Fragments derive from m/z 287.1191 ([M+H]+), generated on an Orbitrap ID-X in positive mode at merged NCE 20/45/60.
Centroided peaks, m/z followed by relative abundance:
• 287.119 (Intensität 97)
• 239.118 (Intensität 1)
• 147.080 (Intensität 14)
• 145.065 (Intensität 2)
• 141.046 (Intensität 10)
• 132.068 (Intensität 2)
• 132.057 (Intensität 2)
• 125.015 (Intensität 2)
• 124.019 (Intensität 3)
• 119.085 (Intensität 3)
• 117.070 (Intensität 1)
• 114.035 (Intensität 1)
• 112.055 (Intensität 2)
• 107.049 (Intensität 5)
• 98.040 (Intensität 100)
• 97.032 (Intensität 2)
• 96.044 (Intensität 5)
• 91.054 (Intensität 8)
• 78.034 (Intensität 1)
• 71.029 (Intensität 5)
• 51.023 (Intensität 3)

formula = C16H15FN2O2
smiles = O=C(NC1CCc2ccccc2OC1)c1ccncc1F
